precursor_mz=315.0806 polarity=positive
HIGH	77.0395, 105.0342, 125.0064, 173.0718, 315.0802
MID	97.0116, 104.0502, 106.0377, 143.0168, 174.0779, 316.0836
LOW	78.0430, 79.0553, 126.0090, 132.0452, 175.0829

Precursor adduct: [M+H]+
Neutral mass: 314.0725
Write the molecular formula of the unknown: C16H14N2O3S
Please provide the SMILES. CC(c1noc(-c2ccccc2)n1)S(=O)(=O)c1ccccc1
Structure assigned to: 3-[1-(benzenesulfonyl)ethyl]-5-phenyl-1,2,4-oxadiazole
Which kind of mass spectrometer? Bruker timsTOF Pro 2
Collision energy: 20/40/60 eV combined
CCS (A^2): 167.8
